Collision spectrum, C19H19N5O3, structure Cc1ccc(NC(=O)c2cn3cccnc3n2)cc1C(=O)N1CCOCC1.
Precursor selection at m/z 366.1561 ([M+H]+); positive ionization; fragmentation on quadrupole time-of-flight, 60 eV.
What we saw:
146.036 999 C7H4N3O+
118.040 358 C6H4N3+
223.099 149 C13H11N4+
208.077 138
91.030 104
251.094 73 C14H11N4O+
196.088 68
132.045 58 C8H6NO+
222.090 43
89.039 38 C7H5+
207.080 37
120.056 36 C6H6N3+
182.085 36 C12H10N2+
156.045 35 C10H6NO+
160.040 33 C9H6NO2+
181.077 32
Collision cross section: 186.3
